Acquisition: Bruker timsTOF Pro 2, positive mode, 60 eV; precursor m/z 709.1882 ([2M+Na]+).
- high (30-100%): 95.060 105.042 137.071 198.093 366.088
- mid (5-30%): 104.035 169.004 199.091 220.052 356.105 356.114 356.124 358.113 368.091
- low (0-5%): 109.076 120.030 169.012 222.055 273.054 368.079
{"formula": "C17H17N3O3S", "groups": "aniline nitrogen, sulfonamide, benzene ring, imidazole", "smiles": "c1ccccc1Oc1ccc(N(C)S(=O)(=O)c2cn(C)cn2)cc1"}
